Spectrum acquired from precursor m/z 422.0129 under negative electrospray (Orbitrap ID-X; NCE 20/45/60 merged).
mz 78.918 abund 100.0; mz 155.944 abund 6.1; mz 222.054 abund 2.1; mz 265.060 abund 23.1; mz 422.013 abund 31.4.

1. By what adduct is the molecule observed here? [M-H]-
2. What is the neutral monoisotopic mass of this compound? 423.0219
3. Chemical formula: C20H14BrN3O3
4. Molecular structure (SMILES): c1ncc(Br)cc1C(=O)Nc1cc(C)c(O)c(-c2nc3ccccc3o2)c1
5. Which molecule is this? N-[3-(1,3-benzoxazol-2-yl)-4-hydroxy-5-methylphenyl]-5-bromonicotinamide
